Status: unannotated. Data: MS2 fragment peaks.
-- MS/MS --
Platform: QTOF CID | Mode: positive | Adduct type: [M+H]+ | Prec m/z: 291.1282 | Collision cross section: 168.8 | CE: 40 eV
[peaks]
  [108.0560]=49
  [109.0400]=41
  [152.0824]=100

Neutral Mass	290.1201
Precursor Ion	C14H19N4OS+
Fragments	152.0824 C7H10N3O+, 109.0400 C5H5N2O+, 108.0560 C5H6N3+
Formula	C14H18N4OS
Smiles	Cc1cc(C(=O)NCCN2CCc3sccc3C2)[nH]n1
